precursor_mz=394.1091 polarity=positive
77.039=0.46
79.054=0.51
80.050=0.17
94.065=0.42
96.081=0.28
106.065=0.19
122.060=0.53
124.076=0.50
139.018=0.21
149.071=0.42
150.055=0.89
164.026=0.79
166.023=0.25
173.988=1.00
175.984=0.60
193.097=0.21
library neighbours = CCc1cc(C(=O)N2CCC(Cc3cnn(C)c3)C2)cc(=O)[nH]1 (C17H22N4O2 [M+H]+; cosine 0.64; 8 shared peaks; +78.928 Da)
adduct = [M+H]+
neutral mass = 393.1011
formula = C19H21Cl2N3O2
precursor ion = C19H22Cl2N3O2+
fragments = 173.988 C7H6Cl2N+, 164.026 C9H7ClN+, 150.055 C8H8NO2+, 124.076 C7H10NO+, 122.060 C7H8NO+
diagnostic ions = 77.039 = phenyl
groups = amide; aniline nitrogen; benzene ring; aryl chloride
smiles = O=C(c1noc2c1CCCC2)N1CCCN(c2ccc(Cl)c(Cl)c2)CC1
instrument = Bruker timsTOF Pro 2
collision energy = 60 eV
ccs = 192.7
